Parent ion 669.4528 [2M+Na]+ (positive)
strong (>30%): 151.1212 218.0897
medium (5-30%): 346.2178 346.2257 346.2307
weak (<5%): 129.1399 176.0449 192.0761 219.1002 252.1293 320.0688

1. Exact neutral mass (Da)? 323.2321
2. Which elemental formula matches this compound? C16H29N5O2
3. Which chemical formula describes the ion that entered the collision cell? C32H58N10NaO4+
4. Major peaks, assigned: 176.0449 C8H6N3O2+; 151.1212 C7H16N2Na+
5. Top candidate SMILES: CCN1CCCN(C(=O)NCCCc2nc(C(C)C)no2)CC1
6. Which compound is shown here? 4-ethyl-N-{3-[3-(propan-2-yl)-1,2,4-oxadiazol-5-yl]propyl}-1,4-diazepane-1-carboxamide
7. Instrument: Bruker timsTOF Pro 2
8. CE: 60 eV
9. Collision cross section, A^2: 256.4
